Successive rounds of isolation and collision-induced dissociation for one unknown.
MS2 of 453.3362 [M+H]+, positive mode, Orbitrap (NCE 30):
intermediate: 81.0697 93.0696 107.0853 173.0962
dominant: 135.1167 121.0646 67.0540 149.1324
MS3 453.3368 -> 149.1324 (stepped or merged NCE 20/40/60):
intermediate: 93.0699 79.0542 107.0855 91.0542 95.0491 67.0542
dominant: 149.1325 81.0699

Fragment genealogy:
C30H45O3+ -(C19H28O3)-> C11H17+
1. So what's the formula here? C30H44O3
2. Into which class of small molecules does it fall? Lipids and lipid-like molecules > Steroids and steroid derivatives > Steroid esters
3. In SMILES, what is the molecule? C=CCCCCCCCCC(=O)OC1CCC2C3CCC4=CC(=O)C=CC4(C)C3CCC12C
4. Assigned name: Boldenone undecylenate
